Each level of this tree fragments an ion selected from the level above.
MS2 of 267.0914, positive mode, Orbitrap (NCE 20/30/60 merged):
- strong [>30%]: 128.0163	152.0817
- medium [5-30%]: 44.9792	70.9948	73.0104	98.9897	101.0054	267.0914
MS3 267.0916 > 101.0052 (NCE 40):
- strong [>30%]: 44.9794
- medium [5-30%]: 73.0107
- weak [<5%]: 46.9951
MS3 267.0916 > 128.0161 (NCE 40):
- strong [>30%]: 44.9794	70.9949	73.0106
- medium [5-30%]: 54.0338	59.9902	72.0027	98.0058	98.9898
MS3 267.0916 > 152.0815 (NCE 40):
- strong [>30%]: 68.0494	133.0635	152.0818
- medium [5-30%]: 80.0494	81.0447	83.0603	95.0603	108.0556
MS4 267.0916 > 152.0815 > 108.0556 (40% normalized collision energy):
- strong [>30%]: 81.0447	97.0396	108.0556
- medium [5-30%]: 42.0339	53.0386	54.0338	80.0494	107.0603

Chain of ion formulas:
C11H15N4O2S+ -(C6H9N3O)-> C5H6NOS+
C11H15N4O2S+ -(C4H5NOS)-> C7H10N3O+ -(C2H4O)-> C5H6N3+
Which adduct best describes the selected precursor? [M+H]+. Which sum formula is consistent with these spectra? C11H14N4O2S. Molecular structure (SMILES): s1cc(CN(C)c2nccc(CO)n2)c(OC)n1.
